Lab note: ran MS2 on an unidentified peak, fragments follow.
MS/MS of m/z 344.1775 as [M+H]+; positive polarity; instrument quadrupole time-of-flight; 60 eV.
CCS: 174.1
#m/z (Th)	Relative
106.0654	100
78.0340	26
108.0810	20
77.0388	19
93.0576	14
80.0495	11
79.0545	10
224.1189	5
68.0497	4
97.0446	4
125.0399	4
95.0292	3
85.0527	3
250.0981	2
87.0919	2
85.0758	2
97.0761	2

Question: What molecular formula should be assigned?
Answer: C19H22FN3O2
Question: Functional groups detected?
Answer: amide; tertiary amine; benzene ring; pyridine; piperazine; aryl fluoride
Question: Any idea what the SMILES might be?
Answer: O(CC(=O)N1CCN(C(C)c2cccnc2)CC1)c1ccccc1F
